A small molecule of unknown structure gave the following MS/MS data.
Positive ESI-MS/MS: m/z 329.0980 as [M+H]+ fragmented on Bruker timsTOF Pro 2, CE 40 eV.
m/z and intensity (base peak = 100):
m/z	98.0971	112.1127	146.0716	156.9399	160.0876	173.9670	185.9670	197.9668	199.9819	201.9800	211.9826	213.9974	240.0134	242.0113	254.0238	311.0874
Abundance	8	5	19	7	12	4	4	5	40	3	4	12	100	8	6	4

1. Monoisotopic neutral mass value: 328.0899
2. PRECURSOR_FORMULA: C13H22BrN4O+
3. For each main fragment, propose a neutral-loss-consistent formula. 240.0134 C9H11BrN3+; 213.9974 C7H9BrN3+; 199.9819 C6H7BrN3+; 160.0876 C9H10N3+; 146.0716 C8H8N3+
4. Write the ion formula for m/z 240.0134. C9H11BrN3+
5. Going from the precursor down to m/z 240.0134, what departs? C4H11NO
6. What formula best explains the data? C13H21BrN4O
7. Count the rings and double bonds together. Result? 5
8. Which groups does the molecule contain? alcohol, tertiary amine, aniline nitrogen, piperazine, pyrimidine, aryl bromide
9. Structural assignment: Brc1cncnc1N1CCN(CC(C)(C)O)C(C)C1
